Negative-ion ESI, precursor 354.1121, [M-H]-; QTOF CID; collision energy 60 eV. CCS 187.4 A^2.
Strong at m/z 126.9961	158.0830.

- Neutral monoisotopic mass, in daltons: 355.1187
- Candidate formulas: C17H22ClNO5 (+2.0 ppm), C11H23ClN5O4P (+5.0 ppm), C24H15F2N (+6.0 ppm), C14H26ClNO5S (-7.4 ppm); 79 CHNOPSFCl formulas within 10 ppm
- What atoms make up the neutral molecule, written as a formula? C17H22ClNO5
- Ion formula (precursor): C17H21ClNO5-
- Compound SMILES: O=C(O)CN(C(=O)CCCOc1ccccc1Cl)C1CCOCC1
